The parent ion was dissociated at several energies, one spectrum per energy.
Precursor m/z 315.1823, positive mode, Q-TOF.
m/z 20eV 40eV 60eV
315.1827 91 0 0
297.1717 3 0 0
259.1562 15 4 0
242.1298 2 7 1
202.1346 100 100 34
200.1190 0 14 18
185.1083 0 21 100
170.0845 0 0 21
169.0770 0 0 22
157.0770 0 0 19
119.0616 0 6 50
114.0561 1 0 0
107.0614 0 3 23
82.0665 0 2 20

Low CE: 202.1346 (C12H16N3+) most intense. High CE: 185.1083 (C12H13N2+) most intense.
Ionized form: [M+H]+. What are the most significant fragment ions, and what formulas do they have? 259.1562 C14H19N4O+; 202.1346 C12H16N3+; 200.1190 C12H14N3+; 185.1083 C12H13N2+; 170.0845 C11H10N2+; 169.0770 C11H9N2+; 157.0770 C10H9N2+; 119.0616 C7H7N2+. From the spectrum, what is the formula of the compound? C17H22N4O2. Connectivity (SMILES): CCC(=O)NCC(=O)N1CCC(c2nc3ccccc3[nH]2)CC1.
